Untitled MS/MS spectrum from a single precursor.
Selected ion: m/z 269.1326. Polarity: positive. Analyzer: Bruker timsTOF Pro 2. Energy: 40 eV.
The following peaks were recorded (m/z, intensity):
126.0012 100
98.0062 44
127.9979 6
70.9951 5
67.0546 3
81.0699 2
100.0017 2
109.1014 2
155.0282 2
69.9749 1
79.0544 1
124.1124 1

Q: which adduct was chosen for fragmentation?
[M+H]+
From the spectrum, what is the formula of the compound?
C13H20N2O2S
Detected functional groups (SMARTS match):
amide, alcohol
Top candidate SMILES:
Cc1cc(C(=O)N2CCCC(CCO)CC2)ns1
